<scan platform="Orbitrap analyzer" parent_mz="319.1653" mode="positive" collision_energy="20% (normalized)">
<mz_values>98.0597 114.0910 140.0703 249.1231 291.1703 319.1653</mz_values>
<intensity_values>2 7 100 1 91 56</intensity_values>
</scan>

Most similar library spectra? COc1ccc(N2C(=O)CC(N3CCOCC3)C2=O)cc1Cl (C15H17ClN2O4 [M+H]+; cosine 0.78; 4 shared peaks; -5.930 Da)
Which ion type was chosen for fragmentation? [M+H]+
Formula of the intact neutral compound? C17H22N2O4
Label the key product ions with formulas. 291.1703 C16H23N2O3+; 140.0703 C7H10NO2+; 114.0910 C6H12NO+
Rings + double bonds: 8
Output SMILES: c1(OCCC)ccccc1N1C(=O)CC(N2CCOCC2)C1=O
Name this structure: 3-(4-morpholinyl)-1-(2-propoxyphenyl)-2,5-pyrrolidinedione
